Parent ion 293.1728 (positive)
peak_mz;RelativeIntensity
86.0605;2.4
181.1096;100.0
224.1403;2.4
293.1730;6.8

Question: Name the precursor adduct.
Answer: [M+H]+
Question: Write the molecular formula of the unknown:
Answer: C13H20N6O2
Question: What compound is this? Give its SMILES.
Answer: COC1CC(c2ncn[nH]2)N(Cc2noc(C(C)C)n2)C1
Question: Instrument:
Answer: Bruker timsTOF Pro 2
Question: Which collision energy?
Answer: 20 eV
Question: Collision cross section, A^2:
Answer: 169.1
